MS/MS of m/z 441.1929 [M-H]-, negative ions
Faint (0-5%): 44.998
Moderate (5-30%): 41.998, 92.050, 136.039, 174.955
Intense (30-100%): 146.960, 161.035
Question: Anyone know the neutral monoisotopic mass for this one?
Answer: 442.2005
Question: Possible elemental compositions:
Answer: C18H36ClN2O6P (+0.5 ppm), C26H26N4O3 (-0.7 ppm), C19H32ClN6O2P (-2.5 ppm); 78 CHNOPSFCl formulas within 5 ppm
Question: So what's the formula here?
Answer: C26H26N4O3
Question: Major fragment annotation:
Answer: 92.050 C6H6N-; 41.998 CNO-
Question: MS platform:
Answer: Orbitrap ID-X
Question: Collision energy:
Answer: 60% (normalized)
